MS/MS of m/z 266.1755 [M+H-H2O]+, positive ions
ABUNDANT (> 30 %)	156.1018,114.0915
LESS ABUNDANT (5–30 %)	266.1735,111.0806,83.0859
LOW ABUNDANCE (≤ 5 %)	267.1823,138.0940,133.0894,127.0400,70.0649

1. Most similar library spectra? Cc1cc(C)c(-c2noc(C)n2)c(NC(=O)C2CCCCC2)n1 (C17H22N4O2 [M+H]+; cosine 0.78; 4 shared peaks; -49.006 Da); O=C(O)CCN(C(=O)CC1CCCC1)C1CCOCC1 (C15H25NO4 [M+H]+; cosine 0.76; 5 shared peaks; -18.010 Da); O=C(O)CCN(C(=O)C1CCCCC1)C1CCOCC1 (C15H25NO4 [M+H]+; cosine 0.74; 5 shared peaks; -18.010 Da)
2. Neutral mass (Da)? 283.1784
3. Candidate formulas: C15H25NO4 (+1.5 ppm), C12H26FNO5 (-2.5 ppm), C16H21N5 (-3.2 ppm), C9H26N5O3P (+5.2 ppm), C16H26FNS (+6.3 ppm); 11 CHNOPSFCl formulas within 10 ppm
4. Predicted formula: C15H25NO4
5. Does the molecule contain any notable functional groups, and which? carboxylic acid, amide
6. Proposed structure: O=C(O)CCN(CC1CCCO1)C(=O)C1CCCCC1
7. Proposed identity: 3-{1-cyclohexyl-N-[(oxolan-2-yl)methyl]formamido}propanoic acid
8. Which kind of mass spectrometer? Bruker timsTOF Pro 2
9. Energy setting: 20 eV
10. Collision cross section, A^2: 161.7
